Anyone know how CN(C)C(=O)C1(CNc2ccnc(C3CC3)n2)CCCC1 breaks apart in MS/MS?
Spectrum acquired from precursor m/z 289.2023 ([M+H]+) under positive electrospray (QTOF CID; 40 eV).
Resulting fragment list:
72.045|4%  81.070|4%  119.061|7%  136.087|23%  148.087|100%  154.123|5%  162.067|3%  216.150|38%
